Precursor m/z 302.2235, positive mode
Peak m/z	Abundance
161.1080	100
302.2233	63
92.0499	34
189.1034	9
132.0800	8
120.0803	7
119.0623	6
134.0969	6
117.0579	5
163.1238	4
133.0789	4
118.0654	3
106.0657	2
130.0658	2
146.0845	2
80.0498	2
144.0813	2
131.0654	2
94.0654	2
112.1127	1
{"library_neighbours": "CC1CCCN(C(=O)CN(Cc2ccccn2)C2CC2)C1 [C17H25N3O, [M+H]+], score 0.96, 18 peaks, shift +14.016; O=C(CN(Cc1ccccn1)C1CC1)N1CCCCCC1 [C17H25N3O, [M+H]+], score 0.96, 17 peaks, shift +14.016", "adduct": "[M+H]+", "candidate_formulas": "C15H28FN3O2 (-1.1 ppm), C18H27N3O (+2.7 ppm), C16H32NO2P (-2.8 ppm), C8H25F2N9O (+4.0 ppm), C15H31N3OS (-8.5 ppm); 8 CHNOPSFCl formulas within 10 ppm", "formula": "C18H27N3O", "rdbe": "7", "smiles": "CCC1CCCCN1C(=O)CN(Cc1ccccn1)C1CC1", "instrument": "Bruker timsTOF Pro 2", "collision_energy": "stepped 20/40/60 eV", "ccs": "174.4"}
